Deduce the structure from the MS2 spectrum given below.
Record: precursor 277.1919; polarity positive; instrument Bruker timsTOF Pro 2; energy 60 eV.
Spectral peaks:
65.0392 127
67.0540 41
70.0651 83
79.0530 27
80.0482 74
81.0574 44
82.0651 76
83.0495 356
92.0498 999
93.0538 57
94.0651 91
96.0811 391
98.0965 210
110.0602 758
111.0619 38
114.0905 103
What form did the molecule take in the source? [M+H]+
Which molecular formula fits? C16H24N2O2
Which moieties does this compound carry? tertiary amine, pyridine, piperidine
Tentative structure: Cc1cccc(OC2CCN(CC3CCOC3)CC2)n1
